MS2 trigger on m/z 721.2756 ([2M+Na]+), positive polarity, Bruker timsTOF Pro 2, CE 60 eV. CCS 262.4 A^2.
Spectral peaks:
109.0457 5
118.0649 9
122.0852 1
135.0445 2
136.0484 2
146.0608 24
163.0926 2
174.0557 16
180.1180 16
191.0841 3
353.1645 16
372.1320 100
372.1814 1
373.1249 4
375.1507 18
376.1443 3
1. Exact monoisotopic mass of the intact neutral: 349.1426
2. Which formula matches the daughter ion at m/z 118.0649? C8H8N+
3. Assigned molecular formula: C20H19N3O3
4. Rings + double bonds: 13
5. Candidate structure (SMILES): CC(C(=O)N(Cc1ccc2c(c1)OCO2)c1ccccc1)n1cccn1
6. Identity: N-[(1,3-dioxaindan-5-yl)methyl]-N-phenyl-2-(1H-pyrazol-1-yl)propanamide
